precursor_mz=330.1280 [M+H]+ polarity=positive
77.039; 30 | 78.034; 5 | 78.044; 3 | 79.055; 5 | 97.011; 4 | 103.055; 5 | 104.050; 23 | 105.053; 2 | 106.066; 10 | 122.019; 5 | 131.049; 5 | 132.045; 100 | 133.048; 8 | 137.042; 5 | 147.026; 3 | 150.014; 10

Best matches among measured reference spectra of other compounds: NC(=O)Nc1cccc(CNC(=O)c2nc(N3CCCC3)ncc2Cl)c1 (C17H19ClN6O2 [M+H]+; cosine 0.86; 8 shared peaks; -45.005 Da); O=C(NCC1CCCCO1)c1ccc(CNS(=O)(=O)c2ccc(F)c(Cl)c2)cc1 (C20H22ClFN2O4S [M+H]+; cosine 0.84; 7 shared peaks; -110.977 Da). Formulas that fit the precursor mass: C15H13F2N7 (+2.0 ppm), C11H18F3N3O5 (+2.6 ppm), C17H19N3O2S (+2.8 ppm), C9H24ClN7S2 (-4.8 ppm), C12H25FNO4PS (-5.7 ppm); 53 CHNOPSFCl formulas within 10 ppm. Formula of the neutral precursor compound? C17H19N3O2S. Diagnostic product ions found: 77.039 = phenyl. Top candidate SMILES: Cc1ccc(C2CC2C(=O)NCc2cccc(NC(N)=O)c2)s1. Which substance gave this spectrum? N-{[3-(carbamoylamino)phenyl]methyl}-2-(5-methylthiophen-2-yl)cyclopropane-1-carboxamide. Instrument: Bruker timsTOF Pro 2. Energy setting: 60 eV. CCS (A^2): 176.6.
